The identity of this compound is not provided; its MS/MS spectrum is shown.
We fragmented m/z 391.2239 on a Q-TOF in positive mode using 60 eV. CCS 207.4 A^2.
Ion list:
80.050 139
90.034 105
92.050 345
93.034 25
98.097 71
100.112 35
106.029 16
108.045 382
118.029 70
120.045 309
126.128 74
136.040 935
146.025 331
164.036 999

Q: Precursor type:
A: [M+H]+
Q: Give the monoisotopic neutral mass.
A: 390.2155
Q: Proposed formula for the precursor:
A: C21H31N2O5+
Q: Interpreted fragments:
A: 164.036 C8H6NO3+, 136.040 C7H6NO2+, 108.045 C6H6NO+
Q: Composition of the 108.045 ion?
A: C6H6NO+
Q: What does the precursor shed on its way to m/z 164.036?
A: C13H25NO2
Q: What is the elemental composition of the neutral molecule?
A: C21H30N2O5
Q: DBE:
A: 8
Q: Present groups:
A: ester, amide, carbamate, benzene ring, piperidine
Q: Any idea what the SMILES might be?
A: c1ccc(C(=O)OC(C)C(=O)N2CCC(C)CC2)cc1NC(=O)OC(C)(C)C
